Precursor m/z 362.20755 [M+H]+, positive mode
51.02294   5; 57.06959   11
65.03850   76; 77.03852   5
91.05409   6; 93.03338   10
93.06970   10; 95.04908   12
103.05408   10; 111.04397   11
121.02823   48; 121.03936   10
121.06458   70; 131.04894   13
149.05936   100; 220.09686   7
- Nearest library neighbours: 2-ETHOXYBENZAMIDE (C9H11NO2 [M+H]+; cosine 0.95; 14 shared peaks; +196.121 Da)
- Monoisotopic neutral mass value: 361.2002
- Which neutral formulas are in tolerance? C19H27N3O4 (+0.3 ppm), C19H33ClFNS (-1.0 ppm), C12H24F5N7 (-2.9 ppm); 20 CHNOPSFCl formulas within 5 ppm
- Elemental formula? C19H27N3O4
- What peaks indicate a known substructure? 57.06959 = butyl cation
- double_bond_equivalents: 8
- Structure, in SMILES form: CN(Cc1nc(C(C)OCC(C)C)no1)C(=O)c1ccccc1OCC
- Which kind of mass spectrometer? Orbitrap ID-X, MSn scans merged into one pseudo-MS2
- Collision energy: merged NCE 15/20/40/60
